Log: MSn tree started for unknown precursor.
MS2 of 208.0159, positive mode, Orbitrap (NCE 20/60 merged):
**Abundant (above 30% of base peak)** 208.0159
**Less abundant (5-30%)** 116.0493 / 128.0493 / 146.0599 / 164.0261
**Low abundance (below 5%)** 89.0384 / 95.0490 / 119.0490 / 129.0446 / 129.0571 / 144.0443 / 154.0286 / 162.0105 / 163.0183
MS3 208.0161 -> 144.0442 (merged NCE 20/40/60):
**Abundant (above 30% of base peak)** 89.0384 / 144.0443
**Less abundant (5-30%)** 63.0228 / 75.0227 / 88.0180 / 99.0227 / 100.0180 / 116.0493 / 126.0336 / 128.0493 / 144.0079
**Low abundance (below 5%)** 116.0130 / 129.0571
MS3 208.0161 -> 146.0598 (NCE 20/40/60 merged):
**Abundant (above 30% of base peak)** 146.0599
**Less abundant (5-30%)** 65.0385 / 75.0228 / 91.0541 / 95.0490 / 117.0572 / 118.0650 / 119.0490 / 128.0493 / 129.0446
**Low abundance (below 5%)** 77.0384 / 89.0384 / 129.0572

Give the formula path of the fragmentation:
C10H7ClNO2+ -(CHClO)-> C9H6NO+
ADDUCT	[M+H]+
FORMULA	C10H6ClNO2
SMILES	O=C(O)c1ccc(Cl)c2ncccc12
